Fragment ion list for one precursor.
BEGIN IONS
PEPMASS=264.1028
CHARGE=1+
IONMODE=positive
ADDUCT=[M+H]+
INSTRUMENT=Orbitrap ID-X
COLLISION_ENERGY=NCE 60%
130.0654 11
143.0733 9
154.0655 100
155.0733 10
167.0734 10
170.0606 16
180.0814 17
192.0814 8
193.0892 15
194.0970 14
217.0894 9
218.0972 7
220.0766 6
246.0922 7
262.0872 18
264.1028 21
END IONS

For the [M+H]+ case the neutral comes to 264.1028 - 1.0073 = 263.0955 Da.
Searched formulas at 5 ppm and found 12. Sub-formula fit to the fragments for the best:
C14H14FNO3 -0.9 ppm, 61%
C9H15ClFN5O +2.3 ppm, 65%
C8H15FN5O2P +3.0 ppm, 100%
C17H13NO2 +3.4 ppm, 100%
C7H11F2N7O2 +4.9 ppm, 100%
Coverage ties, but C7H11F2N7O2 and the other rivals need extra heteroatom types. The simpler C17H13NO2 is right (+3.4 ppm; RDBE 12).
Fragment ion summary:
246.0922 C17H12NO+, loss of water (H2O)
218.0972 C16H12N+, loss of CH2O2
217.0894 C16H11N+, loss of CH3O2
155.0733 C11H9N+, loss of C6H5O2
154.0655 C11H8N+, loss of C6H6O2
130.0654 C9H8N+, loss of C8H6O2
Cleaved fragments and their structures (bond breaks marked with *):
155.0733 *C=Cc1ccnc2ccccc12
154.0655 *C=Cc1ccnc2ccccc12
130.0654 *c1ccnc2ccccc12
Hit: RV01, C17H13NO2, Oc1cc(O)cc(C=Cc2ccnc3ccccc23)c1
